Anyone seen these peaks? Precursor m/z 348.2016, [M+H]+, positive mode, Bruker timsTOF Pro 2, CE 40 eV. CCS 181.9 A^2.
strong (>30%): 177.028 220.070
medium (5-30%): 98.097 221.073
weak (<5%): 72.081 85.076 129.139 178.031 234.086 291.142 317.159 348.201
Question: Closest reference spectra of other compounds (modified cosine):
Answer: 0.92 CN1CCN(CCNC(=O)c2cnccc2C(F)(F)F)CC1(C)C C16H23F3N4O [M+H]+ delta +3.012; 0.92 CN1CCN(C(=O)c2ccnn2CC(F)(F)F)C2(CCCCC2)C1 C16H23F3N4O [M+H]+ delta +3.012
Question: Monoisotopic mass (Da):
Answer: 347.1933
Question: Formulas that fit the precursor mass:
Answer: C11H26N9O2P (-1.1 ppm), C15H24F3N5O (+3.0 ppm), C17H30FNO3S (+3.7 ppm), C9H27ClFN9O2 (-4.9 ppm); 24 CHNOPSFCl formulas within 10 ppm
Question: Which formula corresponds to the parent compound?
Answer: C15H24F3N5O
Question: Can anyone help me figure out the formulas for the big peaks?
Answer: 220.070 C8H9F3N3O+; 177.028 C6H4F3N2O+; 129.139 C7H17N2+; 98.097 C6H12N+
Question: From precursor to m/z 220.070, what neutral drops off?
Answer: C7H16N2
Question: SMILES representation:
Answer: c1(C(=O)NCCN2CCN(C)C(C)(C)C2)cc(C(F)(F)F)nn1C
Question: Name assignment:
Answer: 1-methyl-3-(trifluoromethyl)-N-[2-(3,3,4-trimethylpiperazin-1-yl)ethyl]-1H-pyrazole-5-carboxamide
